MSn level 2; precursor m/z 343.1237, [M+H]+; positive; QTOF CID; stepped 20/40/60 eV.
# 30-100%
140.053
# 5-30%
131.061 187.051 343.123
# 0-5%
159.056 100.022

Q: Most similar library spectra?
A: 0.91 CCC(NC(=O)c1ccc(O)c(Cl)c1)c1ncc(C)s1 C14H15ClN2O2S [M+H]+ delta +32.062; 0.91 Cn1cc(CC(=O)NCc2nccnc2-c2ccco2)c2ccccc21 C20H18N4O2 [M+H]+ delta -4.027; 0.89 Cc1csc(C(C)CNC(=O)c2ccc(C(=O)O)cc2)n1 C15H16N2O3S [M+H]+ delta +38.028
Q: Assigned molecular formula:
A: C17H18N4O2S
Q: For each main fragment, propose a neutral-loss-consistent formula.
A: 187.051 C10H7N2O2+, 140.053 C7H10NS+, 131.061 C8H7N2+
Q: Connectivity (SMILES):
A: Cc1csc(C(C)(C)NC(=O)Cn2c(=O)cnc3ccccc32)n1
